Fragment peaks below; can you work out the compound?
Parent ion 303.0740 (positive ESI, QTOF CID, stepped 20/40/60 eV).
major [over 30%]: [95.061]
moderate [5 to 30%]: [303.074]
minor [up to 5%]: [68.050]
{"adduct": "[M+H]+", "formula": "C14H14N4S2", "smiles": "Cn1cnc(CSc2ncnc3sc4c(c23)CCC4)c1"}
